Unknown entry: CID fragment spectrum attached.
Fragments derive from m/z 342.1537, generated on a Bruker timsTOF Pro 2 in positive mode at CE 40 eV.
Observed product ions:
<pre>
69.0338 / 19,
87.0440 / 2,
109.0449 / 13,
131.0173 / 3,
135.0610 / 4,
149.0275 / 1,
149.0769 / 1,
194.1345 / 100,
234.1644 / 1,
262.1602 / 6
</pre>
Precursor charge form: [M+H]+
Molecular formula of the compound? C17H24FNO3S
Annotated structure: CC(CS(C)(=O)=O)C(=O)N1CCC(Cc2ccc(F)cc2)CC1
Exam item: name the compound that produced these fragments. 1-{4-[(4-fluorophenyl)methyl]piperidin-1-yl}-3-methanesulfonyl-2-methylpropan-1-one
